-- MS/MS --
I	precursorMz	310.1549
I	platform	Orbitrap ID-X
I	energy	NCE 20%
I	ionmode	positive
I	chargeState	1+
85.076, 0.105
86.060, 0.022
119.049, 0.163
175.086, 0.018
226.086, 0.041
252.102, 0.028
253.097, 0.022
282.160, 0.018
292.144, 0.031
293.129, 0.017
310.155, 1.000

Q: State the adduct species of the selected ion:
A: [M+H]+
Q: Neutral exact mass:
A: 309.1477
Q: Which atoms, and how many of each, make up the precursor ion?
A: C18H20N3O2+
Q: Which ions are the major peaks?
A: 292.144 C18H18N3O+; 226.086 C14H12NO2+; 85.076 C4H9N2+
Q: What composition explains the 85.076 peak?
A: C4H9N2+
Q: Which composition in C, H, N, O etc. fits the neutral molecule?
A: C18H19N3O2
Q: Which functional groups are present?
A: tertiary amine, nitrile, benzene ring, piperazine
Q: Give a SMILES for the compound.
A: Cc1ccc(-c2cc(N3CCN(C)CC3)c(C#N)c(=O)o2)cc1
